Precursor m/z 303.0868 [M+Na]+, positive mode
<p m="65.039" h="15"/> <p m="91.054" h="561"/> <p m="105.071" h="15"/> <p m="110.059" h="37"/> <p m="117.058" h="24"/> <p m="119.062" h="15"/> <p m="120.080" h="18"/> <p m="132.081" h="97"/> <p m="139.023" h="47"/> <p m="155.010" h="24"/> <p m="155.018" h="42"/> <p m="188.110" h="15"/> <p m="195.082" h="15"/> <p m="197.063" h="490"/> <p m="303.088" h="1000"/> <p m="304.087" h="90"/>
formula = C14H17ClN2O2
fragments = 132.081 C9H10N+; 110.059 C6H8NO+; 91.054 C7H7+
rdbe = 7
groups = amide, lactam, benzene ring, aryl chloride
smiles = Cc1c(Cl)cccc1C(=O)NCC1CCCC(=O)N1
instrument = Bruker timsTOF Pro 2
collision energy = 20/40/60 eV combined
ccs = 172.5
